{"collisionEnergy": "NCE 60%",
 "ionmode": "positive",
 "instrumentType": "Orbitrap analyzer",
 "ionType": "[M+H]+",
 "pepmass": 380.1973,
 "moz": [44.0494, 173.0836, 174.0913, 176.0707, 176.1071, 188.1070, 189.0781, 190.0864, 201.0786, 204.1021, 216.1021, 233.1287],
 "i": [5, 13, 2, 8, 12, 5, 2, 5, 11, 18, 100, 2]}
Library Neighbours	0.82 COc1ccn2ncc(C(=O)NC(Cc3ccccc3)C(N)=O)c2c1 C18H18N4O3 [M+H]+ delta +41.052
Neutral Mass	379.1896
Formula	C22H25N3O3
Smiles	c1c(OC)ccc2c1C1(CCN(C(=O)NCCc3ccccc3)C1)C(=O)N2C
Name	5-METHOXY-1-METHYL-2-OXO-N-(2-PHENYLETHYL)-1,2-DIHYDROSPIRO[INDOLE-3,3'-PYRROLIDINE]-1'-CARBOXAMIDE
